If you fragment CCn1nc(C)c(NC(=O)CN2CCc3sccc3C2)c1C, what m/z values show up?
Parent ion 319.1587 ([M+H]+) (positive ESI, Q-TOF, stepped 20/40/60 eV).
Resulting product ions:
mz,intensity,formula
95.061,49,C5H7N2+
123.027,112,C7H7S+
124.088,57,C6H10N3+
138.067,143,C6H8N3O+
138.103,54,C7H12N3+
140.119,125,C7H14N3+
152.054,543,C8H10NS+
152.119,348,C8H14N3+
166.098,594,C8H12N3O+
180.113,58,C9H14N3O+
209.140,999,C10H17N4O+
319.159,535,C16H23N4OS+
Ion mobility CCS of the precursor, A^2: 178.8
